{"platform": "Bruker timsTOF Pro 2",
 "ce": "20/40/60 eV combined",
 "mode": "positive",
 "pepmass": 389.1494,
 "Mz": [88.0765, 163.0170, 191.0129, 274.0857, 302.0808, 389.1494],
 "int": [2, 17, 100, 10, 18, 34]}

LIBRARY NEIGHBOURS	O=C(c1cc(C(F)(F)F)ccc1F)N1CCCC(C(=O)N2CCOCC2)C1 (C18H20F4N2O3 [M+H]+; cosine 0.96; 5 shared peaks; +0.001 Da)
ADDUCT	[M+H]+
NEUTRAL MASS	388.1410
CANDIDATE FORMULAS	C18H20F4N2O3 (+2.9 ppm), C10H25ClN8O4S (+3.4 ppm), C14H19F3N8S (+4.1 ppm), C18H26ClFN2O2S (+8.7 ppm); 125 CHNOPSFCl formulas within 10 ppm
FORMULA	C18H20F4N2O3
FRAGMENTS	302.0808 C14H12F4NO2+; 163.0170 C7H3F4+
SMILES	O=C(c1ccc(F)c(C(F)(F)F)c1)N1CCCC(C(=O)N2CCOCC2)C1
